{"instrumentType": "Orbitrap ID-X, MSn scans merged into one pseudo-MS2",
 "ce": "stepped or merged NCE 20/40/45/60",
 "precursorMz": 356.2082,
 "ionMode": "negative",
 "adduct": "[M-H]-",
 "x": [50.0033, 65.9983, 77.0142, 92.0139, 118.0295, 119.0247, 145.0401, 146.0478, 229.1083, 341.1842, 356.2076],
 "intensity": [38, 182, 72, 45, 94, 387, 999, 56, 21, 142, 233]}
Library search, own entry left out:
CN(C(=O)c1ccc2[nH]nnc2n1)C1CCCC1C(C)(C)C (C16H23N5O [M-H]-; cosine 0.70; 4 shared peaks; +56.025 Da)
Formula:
C19H27N5O2
Which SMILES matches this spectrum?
C(=O)(CN1CCN(Cc2nc3ccc(OC)cc3[nH]2)CC1)N1CCCC1
